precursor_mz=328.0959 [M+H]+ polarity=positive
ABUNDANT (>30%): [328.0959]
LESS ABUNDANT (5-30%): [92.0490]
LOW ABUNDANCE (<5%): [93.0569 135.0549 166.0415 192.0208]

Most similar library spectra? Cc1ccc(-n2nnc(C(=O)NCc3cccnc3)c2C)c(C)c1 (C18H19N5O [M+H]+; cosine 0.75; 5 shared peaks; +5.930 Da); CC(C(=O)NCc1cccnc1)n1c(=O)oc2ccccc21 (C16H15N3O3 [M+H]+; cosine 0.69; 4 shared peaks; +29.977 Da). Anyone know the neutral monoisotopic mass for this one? 327.0887. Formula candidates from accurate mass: C16H14ClN5O (-0.2 ppm), C9H13F4N7S (-0.9 ppm), C16H13F4NO2 (+1.2 ppm), C14H10FN7O2 (+1.9 ppm), C13H15ClFN5O2 (-3.7 ppm); 32 CHNOPSFCl formulas within 5 ppm. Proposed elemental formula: C16H14ClN5O. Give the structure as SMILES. Cc1c(C(=O)NCc2cccnc2)nnn1-c1cccc(Cl)c1. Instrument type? Orbitrap ID-X. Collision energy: 15% (normalized).
